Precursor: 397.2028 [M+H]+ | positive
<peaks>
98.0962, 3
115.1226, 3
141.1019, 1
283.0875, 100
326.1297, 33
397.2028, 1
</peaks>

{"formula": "C22H25FN4O2", "neutral_losses": "C4H9N (pyrrolidine) to 326.1297", "smiles": "Cc1[nH]c(C=C2C(=O)Nc3ccc(F)cc32)c(C)c1C(=O)NCCN1CCCC1", "name": "Toceranib", "instrument": "Orbitrap ID-X", "collision_energy": "NCE 30%"}
